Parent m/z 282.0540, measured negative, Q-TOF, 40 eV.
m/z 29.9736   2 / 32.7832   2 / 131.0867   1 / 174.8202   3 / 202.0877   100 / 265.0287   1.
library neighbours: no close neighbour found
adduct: [M-H]-
candidate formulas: C13H14ClNO4 (+0.5 ppm), C9H15F2N3OS2 (-4.2 ppm), C11H19ClFNS2 (-6.6 ppm), C10H11FN5O2P (-7.6 ppm); 37 CHNOPSFCl formulas within 10 ppm
formula: C13H14ClNO4
rdbe: 7
groups: carboxylic acid, amide, benzene ring, aryl chloride
smiles: O=C(O)c1cc(Cl)cc(NC(=O)C2CCCCO2)c1
name: 3-chloro-5-(oxane-2-amido)benzoic acid
